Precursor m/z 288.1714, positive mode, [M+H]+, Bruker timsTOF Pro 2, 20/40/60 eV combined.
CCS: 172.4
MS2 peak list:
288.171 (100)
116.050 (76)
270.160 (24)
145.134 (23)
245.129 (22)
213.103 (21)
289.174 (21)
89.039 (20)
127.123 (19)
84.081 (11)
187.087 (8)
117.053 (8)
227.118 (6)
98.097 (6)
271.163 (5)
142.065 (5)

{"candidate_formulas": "C9H21N9S (+0.2 ppm), C7H23FN7O2P (+2.2 ppm), C16H21N3O2 (+2.6 ppm), C15H26ClNO2 (-3.8 ppm), C10H23F2N3O4 (-5.4 ppm); 14 CHNOPSFCl formulas within 10 ppm", "formula": "C16H21N3O2", "fragments": "270.160 C16H20N3O+, 245.129 C14H17N2O2+, 213.103 C13H13N2O+, 145.134 C7H17N2O+, 116.050 C8H6N+", "neutral_losses": "H2O (water) to 270.160", "groups": "amide; alcohol; tertiary amine; nitrile; benzene ring; piperazine", "smiles": "CC(O)CN1CCN(C(=O)Cc2ccc(C#N)cc2)CC1"}
